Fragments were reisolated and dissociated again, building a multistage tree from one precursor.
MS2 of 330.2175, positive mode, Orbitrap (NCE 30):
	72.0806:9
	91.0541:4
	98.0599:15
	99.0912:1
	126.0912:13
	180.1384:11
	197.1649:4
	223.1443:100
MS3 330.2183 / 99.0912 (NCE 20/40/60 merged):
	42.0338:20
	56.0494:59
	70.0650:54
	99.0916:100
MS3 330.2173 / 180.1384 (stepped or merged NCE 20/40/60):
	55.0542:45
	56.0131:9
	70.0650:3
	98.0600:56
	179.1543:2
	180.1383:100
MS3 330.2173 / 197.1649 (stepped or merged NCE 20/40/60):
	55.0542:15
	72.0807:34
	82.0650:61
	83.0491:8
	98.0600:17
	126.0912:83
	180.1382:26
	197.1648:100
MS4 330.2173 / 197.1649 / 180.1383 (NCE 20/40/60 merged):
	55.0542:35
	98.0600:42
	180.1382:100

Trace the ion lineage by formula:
C19H28N3O2+, minus C14H17NO2 gives C5H11N2+
C19H28N3O2+, minus C8H10N2O gives C11H18NO+
C19H28N3O2+, minus C8H7NO gives C11H21N2O+, minus H3N gives C11H18NO+
adduct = [M+H]+
formula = C19H27N3O2
smiles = O=C(CC1CCN(C(=O)NCc2ccccc2)CC1)N1CCCC1
